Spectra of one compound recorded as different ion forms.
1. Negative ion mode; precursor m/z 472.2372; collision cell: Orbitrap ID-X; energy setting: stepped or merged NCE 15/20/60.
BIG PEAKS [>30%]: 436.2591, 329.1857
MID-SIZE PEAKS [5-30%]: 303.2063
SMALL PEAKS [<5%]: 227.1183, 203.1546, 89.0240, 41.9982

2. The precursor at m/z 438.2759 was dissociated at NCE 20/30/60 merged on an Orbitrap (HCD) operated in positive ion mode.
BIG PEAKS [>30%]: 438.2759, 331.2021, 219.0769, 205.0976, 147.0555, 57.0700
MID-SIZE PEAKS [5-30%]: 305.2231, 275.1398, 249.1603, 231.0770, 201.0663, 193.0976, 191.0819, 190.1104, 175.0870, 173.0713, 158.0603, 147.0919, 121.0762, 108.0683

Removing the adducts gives 437.2678 from 472.2372 as [M+Cl]-, 437.2686 from 438.2759 as [M+H]+.
Q: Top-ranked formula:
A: C26H35N3O3
Q: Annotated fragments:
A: from the [M+Cl]- precursor, 436.2591 C26H34N3O3-; 329.1857 C19H25N2O3-; 303.2063 C18H27N2O2-; 227.1183 C14H15N2O-; 203.1546 C13H19N2-
Q: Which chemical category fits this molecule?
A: Benzene and substituted derivatives / N-phenylureas
Q: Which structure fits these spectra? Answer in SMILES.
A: Cc1ccc(NC(=O)Nc2cc(C3CC3C(=O)O)ccc2N(CC(C)C)CC(C)C)cc1
Q: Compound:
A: IDO-IN-4
